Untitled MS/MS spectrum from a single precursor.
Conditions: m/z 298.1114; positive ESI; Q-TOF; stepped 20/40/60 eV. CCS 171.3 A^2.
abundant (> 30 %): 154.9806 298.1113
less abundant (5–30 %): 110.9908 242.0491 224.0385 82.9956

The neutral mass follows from [M+H]+ as 298.1114 - 1.0073 = 297.1041 Da.
Elemental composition C14H19NO4S (+2.2 ppm, RDBE 6), picked from 30 formulas within 10 ppm.
Explaining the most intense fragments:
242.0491 C10H12NO4S+, loss of butene (C4H8)
224.0385 C10H10NO3S+, loss of C4H10O
154.9806 C6H3O3S+, loss of C8H17NO
110.9908 C5H3OS+, loss of C9H17NO3
82.9956 C4H3S+, loss of C10H17NO4
Here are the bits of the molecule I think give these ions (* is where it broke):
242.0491 *OC1CCN(C(=O)c2ccc(C(=O)O)s2)C1
224.0385 *C1CCN(C(=O)c2ccc(C(=O)O)s2)C1
154.9806 *C(=O)c1ccc(C(=O)O)s1
82.9956 *c1ccc(*)s1
Spectrum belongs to 5-[3-(2-methylpropoxy)pyrrolidine-1-carbonyl]thiophene-2-carboxylic acid (C14H19NO4S); structure given as CC(C)COC1CCN(C(=O)c2ccc(C(=O)O)s2)C1.
